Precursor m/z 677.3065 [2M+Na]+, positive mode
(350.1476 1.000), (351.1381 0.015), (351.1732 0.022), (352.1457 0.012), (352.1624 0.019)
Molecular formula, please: C18H21N3O3
Instrument: Bruker timsTOF Pro 2
Energy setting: 60 eV
CCS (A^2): 267.3
